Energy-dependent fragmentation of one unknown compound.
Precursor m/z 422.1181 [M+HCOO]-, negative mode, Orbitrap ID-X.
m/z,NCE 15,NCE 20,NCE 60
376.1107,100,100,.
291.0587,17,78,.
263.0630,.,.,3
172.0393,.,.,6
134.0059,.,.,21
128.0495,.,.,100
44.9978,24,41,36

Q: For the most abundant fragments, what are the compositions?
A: 376.1107 C21H18N3O2S-, 291.0587 C17H11N2OS-
Q: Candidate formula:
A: C21H19N3O2S
Q: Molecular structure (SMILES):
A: CC(C)NC(=O)Cn1cc(C(=O)c2cc3cccnc3s2)c2ccccc21
